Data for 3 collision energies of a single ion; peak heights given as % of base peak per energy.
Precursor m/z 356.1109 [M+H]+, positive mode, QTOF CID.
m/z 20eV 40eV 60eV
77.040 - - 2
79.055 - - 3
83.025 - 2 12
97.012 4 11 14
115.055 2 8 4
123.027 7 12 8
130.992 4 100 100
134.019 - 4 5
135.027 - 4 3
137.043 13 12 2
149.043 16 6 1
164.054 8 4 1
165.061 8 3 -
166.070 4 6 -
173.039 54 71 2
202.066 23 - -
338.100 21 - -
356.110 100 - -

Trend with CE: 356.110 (C15H22N3O3S2+) dominant early, 130.992 (C3H3N2O2S+) dominant late.
Q: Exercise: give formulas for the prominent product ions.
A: 338.100 C15H20N3O2S2+, 149.043 C9H9S+, 137.043 C8H9S+, 130.992 C3H3N2O2S+, 123.027 C7H7S+, 97.012 C5H5S+
Q: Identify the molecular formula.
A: C15H21N3O3S2
Q: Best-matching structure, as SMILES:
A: C1(CO)CN(S(=O)(=O)c2cnn(C(C)C)c2)CC1c1ccsc1
